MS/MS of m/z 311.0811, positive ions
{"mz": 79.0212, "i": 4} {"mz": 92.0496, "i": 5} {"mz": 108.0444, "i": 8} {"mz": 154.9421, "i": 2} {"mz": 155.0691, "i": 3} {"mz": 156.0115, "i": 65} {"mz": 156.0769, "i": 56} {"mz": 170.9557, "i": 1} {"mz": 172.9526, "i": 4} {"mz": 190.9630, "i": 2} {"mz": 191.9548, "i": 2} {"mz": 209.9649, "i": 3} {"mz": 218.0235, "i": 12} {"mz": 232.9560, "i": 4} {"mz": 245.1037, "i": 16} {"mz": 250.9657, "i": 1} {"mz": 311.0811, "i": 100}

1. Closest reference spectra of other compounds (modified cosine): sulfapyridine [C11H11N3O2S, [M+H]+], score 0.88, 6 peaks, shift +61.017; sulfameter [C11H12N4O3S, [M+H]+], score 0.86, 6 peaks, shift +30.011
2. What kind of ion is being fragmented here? [M+H]+
3. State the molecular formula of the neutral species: C12H14N4O4S
4. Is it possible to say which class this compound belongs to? Benzenesulfonamides
5. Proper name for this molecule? sulfadimethoxine
6. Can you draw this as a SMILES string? c1cc(S(=O)(=O)Nc2cc(OC)nc(OC)n2)ccc1N
7. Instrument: Orbitrap ID-X
8. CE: NCE 20
